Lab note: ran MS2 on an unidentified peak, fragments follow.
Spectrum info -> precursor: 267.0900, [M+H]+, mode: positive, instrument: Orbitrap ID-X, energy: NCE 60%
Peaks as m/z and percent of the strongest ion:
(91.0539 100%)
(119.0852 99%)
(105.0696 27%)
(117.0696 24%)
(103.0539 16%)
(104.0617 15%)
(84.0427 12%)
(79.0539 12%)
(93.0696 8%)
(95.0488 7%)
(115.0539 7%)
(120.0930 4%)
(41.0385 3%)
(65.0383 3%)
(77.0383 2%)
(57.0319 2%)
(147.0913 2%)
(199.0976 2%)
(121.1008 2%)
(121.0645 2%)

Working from [M+H]+: M = 267.0900 - 1.0073 = 266.0827 Da.
Formula: C11H14N4O2S, -3.8 ppm, RDBE 7 (one of 13 candidates at 5 ppm).
Which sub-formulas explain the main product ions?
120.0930 C9H12+, loss of C2H3N4O2S
119.0852 C9H11+, loss of C2H4N4O2S
117.0696 C9H9+, loss of C2H6N4O2S
105.0696 C8H9+, loss of C3H6N4O2S
104.0617 C8H8+, loss of C3H7N4O2S
103.0539 C8H7+, loss of C3H8N4O2S
84.0427 C2H4N4+, loss of C9H11O2S
Putative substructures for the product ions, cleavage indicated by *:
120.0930 *c1c(C)cc(C)cc1C
119.0852 *c1c(C)cc(C)cc1C
117.0696 *c1c(C)cc(C)cc1C
84.0427 *Nc1ncn[nH]1
Answer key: 2,4,6-trimethyl-N-(1H-1,2,4-triazol-3-yl)benzene-1-sulfonamide (C11H14N4O2S); SMILES Cc1cc(C)c(S(=O)(=O)Nc2ncn[nH]2)c(C)c1
